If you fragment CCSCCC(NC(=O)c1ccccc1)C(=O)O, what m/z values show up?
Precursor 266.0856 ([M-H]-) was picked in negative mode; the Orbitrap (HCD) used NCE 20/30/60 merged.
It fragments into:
46.9955 = 3
61.0110 = 100
119.0492 = 2
146.0600 = 10
160.0754 = 15
194.0629 = 3
204.0649 = 33
222.0941 = 11
266.0836 = 39
